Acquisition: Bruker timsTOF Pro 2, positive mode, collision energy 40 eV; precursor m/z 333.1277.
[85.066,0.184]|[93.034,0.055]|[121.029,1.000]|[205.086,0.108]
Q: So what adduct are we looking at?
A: [M+H]+
Q: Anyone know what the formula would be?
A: C17H20N2O3S
Q: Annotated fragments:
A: 205.086 C12H13O3+, 121.029 C7H5O2+, 93.034 C6H5O+, 85.066 C5H9O+
Q: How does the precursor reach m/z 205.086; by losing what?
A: C5H8N2S
Q: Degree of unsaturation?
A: 9
Q: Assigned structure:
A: Cc1csc(CNC(=O)c2ccc(OCC3CCCO3)cc2)n1
Q: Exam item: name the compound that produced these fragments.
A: N-[(4-methyl-1,3-thiazol-2-yl)methyl]-4-[(oxolan-2-yl)methoxy]benzamide
